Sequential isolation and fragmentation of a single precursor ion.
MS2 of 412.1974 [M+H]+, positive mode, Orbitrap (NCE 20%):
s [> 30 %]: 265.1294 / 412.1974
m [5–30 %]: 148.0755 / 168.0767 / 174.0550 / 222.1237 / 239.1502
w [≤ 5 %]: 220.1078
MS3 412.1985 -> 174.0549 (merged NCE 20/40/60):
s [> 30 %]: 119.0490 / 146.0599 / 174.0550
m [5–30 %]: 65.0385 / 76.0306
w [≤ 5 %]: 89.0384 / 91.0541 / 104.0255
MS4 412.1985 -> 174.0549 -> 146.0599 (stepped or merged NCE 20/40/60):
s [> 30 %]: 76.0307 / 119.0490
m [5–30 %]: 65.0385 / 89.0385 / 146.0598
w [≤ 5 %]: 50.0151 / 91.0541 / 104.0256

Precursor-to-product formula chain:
C21H26N5O4+ -(C11H18N4O2)-> C10H8NO2+ -(CO)-> C9H8NO+
{"formula": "C21H25N5O4", "smiles": "COc1ccc2cc(C(=O)NC3CCN(c4cn(C)c(=O)n(C)c4=O)CC3)[nH]c2c1"}
